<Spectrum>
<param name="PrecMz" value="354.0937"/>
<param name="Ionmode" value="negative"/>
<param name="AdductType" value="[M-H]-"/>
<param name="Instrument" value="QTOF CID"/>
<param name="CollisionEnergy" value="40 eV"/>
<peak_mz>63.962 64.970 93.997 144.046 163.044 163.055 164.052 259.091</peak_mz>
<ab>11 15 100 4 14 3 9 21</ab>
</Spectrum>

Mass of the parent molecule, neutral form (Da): 355.1002
Formula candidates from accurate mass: C10H22ClN7OS2 (-1.7 ppm), C15H18FN3O4S (+2.2 ppm), C17H20Cl2FN3 (-2.4 ppm); 94 CHNOPSFCl formulas within 10 ppm
Assigned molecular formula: C15H18FN3O4S
Anyone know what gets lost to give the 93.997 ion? C14H13FN2O2
Which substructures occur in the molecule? amide; lactam; sulfonamide; benzene ring; pyrrolidine; aryl fluoride
Give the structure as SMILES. c12cc(F)c(C(=O)N3CCC(S(=O)(=O)NC)C3)cc1CCC(=O)N2
